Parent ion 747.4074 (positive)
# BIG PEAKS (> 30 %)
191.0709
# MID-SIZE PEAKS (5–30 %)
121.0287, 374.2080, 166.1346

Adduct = [2M+H]+
Neutral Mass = 373.2002
Formula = C20H27N3O4
Smiles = O(c1ccc(C(=O)N2CCC(N3CCCNC3=O)CC2)cc1)C1CCOC1
Name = 1-{1-[4-(oxolan-3-yloxy)benzoyl]piperidin-4-yl}-1,3-diazinan-2-one
Instrument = Bruker timsTOF Pro 2
Collision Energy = 60 eV
Ccs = 274.2
